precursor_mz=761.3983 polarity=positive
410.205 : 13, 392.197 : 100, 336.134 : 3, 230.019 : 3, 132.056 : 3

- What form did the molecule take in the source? [2M+Na]+
- From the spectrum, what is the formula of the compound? C21H27N3O3
- Predicted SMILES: CCCN(C(=O)c1cc(-c2cc(C)oc2C)nc2onc(C)c12)C(C)(C)C
- Which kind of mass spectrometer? Bruker timsTOF Pro 2
- Collision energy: 60 eV
- Collision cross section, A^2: 274.8
